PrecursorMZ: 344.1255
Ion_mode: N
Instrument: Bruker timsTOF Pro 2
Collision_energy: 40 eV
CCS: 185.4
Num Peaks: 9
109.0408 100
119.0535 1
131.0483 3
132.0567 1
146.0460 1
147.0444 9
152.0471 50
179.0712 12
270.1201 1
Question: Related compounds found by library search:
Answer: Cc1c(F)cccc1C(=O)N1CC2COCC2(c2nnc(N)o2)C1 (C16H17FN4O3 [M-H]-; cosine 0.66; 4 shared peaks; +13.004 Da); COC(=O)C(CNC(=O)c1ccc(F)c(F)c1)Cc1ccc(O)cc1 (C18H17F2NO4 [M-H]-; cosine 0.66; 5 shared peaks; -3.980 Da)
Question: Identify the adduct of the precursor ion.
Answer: [M-H]-
Question: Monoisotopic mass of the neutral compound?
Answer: 345.1325
Question: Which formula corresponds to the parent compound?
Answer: C17H19N3O5
Question: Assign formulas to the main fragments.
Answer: 179.0712 C10H11O3-; 152.0471 C6H6N3O2-; 147.0444 C9H7O2-; 109.0408 C5H5N2O-
Question: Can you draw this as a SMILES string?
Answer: N(CC(Cc1ccccc1OC)C(=O)O)C(=O)c1ccc(=O)n(C)n1
